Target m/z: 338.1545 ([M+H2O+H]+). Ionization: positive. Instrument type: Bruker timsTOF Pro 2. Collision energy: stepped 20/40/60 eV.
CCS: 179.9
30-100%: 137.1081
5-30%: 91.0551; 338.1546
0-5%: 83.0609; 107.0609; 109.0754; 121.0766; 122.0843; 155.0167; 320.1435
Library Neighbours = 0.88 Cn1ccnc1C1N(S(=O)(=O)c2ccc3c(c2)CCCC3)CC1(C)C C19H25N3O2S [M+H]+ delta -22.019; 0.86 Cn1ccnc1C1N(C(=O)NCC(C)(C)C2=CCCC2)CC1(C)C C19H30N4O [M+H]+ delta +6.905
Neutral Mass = 319.1354
Formula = C16H21N3O2S
Smiles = Cc1cccc(S(=O)(=O)N2CC(C)(C)C2c2nccn2C)c1
